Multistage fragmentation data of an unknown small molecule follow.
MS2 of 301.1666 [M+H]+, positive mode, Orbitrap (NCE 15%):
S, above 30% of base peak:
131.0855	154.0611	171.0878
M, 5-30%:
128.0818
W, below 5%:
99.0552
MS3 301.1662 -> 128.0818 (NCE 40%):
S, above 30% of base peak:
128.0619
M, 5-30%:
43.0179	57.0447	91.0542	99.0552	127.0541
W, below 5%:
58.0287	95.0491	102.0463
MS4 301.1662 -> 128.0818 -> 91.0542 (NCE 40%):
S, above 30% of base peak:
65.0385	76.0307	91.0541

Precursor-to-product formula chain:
C16H21N4O2+ -(C11H11NO)-> C5H10N3O+
FORMULA: C16H20N4O2
SMILES: Cc1noc(CCNC(=O)NC2CCCc3ccccc32)n1
